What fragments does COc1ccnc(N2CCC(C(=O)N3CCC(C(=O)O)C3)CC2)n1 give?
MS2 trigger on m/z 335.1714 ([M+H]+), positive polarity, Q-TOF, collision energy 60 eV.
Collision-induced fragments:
81.0459 [4] <C4H5N2+>;
82.0300 [10] <C4H4NO+>;
92.0498 [4] <C6H6N+>;
95.0612 [10] <C5H7N2+>;
98.0610 [5] <C5H8NO+>;
108.0454 [6] <C6H6NO+>;
109.0406 [100] <C5H5N2O+>;
121.0770 [7] <C7H9N2+>;
133.0773 [5] <C8H9N2+>;
138.0670 [96] <C6H8N3O+>;
150.0671 [11] <C7H8N3O+>;
163.0740 [5];
164.0828 [66] <C8H10N3O+>;
176.0827 [19] <C9H10N3O+>;
190.0979 [15] <C10H12N3O+>;
192.1138 [16] <C10H14N3O+>;
210.1136 [4] <C11H16NO3+>
Ion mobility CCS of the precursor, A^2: 173.9
